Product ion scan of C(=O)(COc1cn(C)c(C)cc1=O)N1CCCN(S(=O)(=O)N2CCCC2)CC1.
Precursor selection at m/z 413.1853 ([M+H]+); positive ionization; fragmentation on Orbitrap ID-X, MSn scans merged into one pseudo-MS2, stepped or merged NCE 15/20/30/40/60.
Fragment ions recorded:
dominant, >30%:
152.071 [C8H10NO2+], 180.065 [C9H10NO3+]
intermediate, 5-30%:
42.034 [C2H4N+], 53.039 [C4H5+], 67.054 [C5H7+], 94.065 [C6H8N+], 122.060 [C7H8NO+]
minor, <5%:
413.186 [C18H29N4O5S+]
